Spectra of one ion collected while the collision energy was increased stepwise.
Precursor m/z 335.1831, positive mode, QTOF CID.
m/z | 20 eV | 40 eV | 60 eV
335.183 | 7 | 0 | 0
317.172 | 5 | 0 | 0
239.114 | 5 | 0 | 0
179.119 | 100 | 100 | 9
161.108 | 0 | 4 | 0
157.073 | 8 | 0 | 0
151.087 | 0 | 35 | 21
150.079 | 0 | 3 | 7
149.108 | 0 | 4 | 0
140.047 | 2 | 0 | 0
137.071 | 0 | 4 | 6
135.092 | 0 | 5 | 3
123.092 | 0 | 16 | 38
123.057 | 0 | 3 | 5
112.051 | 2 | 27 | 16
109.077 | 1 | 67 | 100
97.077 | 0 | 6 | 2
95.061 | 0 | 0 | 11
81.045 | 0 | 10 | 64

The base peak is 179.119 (C10H15N2O+) when the collision energy is low and 109.077 (C6H9N2+) when it is high.
1. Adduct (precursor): [M+H]+
2. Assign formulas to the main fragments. 179.119 C10H15N2O+, 151.087 C8H11N2O+, 123.092 C7H11N2+, 112.051 C4H6N3O+, 109.077 C6H9N2+, 95.061 C5H7N2+, 81.045 C4H5N2+
3. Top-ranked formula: C15H22N6O3
4. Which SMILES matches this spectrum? CCn1cc(C2OCCCC2NC(=O)Cn2ncn(C)c2=O)cn1
